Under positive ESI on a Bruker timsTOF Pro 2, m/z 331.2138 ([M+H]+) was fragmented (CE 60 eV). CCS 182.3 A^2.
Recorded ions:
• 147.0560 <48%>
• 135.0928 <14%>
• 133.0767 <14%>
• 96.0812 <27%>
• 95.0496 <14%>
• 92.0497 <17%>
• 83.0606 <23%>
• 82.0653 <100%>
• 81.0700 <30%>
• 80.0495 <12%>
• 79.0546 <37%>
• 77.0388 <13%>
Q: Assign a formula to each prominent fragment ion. 147.0560 C8H7N2O+, 96.0812 C6H10N+, 95.0496 C6H7O+, 92.0497 C6H6N+, 83.0606 C4H7N2+, 82.0653 C5H8N+, 81.0700 C6H9+, 79.0546 C6H7+. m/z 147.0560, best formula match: C8H7N2O+. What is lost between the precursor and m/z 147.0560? C10H20N2O. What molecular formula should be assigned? C18H26N4O2. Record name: (5S,6S)-1-ethyl-5-(4-methyl-1,2,3,6-tetrahydropyridine-1-carbonyl)-6-(1-methyl-1H-pyrazol-5-yl)piperidin-2-one. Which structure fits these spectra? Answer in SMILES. CCN1C(=O)CCC(C(=O)N2CC=C(C)CC2)C1c1ccnn1C.
